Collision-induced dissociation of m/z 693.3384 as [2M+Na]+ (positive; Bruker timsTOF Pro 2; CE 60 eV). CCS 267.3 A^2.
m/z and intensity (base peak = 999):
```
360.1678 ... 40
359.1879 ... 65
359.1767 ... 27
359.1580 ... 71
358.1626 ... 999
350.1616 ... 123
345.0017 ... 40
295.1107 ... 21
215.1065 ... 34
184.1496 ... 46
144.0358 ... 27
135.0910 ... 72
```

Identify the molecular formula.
C19H21N5O
SMILES:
Cc1cc(C#N)ccc1C(=O)N1CCCC1c1ccc(N(C)C)nn1
